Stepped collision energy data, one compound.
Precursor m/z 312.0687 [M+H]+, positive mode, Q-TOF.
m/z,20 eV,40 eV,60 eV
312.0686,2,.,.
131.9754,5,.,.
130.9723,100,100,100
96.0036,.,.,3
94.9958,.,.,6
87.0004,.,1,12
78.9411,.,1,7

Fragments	130.9723 C5H4ClS+
Formula	C12H14ClN5OS
Smiles	O=C(c1c[nH]nn1)N1CCN(Cc2ccc(Cl)s2)CC1
